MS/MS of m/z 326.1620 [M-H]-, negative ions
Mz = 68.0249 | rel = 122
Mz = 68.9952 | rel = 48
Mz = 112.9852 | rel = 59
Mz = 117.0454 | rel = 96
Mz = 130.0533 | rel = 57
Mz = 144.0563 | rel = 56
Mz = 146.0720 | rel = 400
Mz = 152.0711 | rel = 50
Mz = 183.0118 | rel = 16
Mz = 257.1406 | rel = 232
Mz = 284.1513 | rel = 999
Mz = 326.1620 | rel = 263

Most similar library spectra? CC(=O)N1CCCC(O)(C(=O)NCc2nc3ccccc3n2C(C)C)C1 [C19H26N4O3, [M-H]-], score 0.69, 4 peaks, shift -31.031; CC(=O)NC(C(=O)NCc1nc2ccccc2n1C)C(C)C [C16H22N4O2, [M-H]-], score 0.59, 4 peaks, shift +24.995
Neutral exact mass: 327.1695
Formula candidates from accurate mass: C17H21N5O2 (-0.8 ppm), C16H25NO6 (+3.3 ppm), C11H27Cl2N7 (-3.7 ppm), C14H27F2NO3S (+4.0 ppm); 14 CHNOPSFCl formulas within 5 ppm
Molecular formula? C17H21N5O2
Which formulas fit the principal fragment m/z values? 284.1513 C15H18N5O-; 257.1406 C14H17N4O-; 152.0711 C8H10NO2-; 146.0720 C8H8N3-; 144.0563 C8H6N3-; 68.0249 C2H2N3-
Annotated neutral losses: C2H2O (ketene) to 284.1513
Functional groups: amide, benzene ring, piperidine
Structure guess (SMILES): CC(=O)N1CCCCC1C(=O)NCc1cccc(-n2cncn2)c1
Instrument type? Orbitrap ID-X
Which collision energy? merged NCE 20/30/60
